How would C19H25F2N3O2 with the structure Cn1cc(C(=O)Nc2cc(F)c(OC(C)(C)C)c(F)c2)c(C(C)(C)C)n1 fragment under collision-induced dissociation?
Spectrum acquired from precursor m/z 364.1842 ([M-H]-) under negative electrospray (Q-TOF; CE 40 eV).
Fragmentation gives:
• m/z:143.0188 | rel:3 | ion:C6H3F2NO-
• m/z:154.0107 | rel:3 | ion:C7H2F2NO-
• m/z:170.0061 | rel:24 | ion:C7H2F2NO2-
• m/z:249.0851 | rel:7
• m/z:263.1015 | rel:6 | ion:C14H13F2N2O-
• m/z:292.0909 | rel:23 | ion:C14H12F2N3O2-
• m/z:306.1068 | rel:54 | ion:C15H14F2N3O2-
• m/z:307.1138 | rel:100 | ion:C15H15F2N3O2-
